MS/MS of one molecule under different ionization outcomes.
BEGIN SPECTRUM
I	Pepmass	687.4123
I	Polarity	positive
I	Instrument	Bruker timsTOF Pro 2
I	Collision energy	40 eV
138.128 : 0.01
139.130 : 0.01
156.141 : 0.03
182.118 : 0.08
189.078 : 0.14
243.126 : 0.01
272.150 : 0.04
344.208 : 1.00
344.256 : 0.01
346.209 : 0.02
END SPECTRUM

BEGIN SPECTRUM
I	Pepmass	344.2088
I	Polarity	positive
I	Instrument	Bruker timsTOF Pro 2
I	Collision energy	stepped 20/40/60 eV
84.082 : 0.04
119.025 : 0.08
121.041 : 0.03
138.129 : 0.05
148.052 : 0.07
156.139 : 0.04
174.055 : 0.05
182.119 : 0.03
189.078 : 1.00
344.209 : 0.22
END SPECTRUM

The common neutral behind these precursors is 343.2025 from 687.4123 as [2M+H]+; 343.2015 from 344.2088 as [M+H]+.
- Which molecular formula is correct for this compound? C18H25N5O2
- Peak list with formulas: from the [M+H]+ precursor, 189.078 C9H9N4O+; 156.139 C9H18NO+; 138.129 C9H16N+; 84.082 C5H10N+
- SMILES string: Cc1nn(C)c2ncc(NC(=O)N3CCC(OC4CCC4)CC3)cc12
